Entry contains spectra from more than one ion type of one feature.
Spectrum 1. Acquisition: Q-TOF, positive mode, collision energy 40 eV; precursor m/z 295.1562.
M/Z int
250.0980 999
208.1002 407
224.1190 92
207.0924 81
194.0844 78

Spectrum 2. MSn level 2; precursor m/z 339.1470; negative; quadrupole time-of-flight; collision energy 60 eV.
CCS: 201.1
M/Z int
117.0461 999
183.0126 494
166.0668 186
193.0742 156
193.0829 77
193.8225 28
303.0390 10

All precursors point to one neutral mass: 294.1489 from 295.1562 as [M+H]+; 294.1488 from 339.1470 as [M+HCOO]-.
{"formula": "C17H18N4O", "fragments": "from the [M+H]+ precursor, 250.0980 C15H12N3O+, 224.1190 C14H14N3+, 208.1002 C14H12N2+, 207.0924 C14H11N2+, 194.0844 C13H10N2+", "smiles": "CCNC(=O)NCc1ccc(-n2cnc3ccccc32)cc1"}
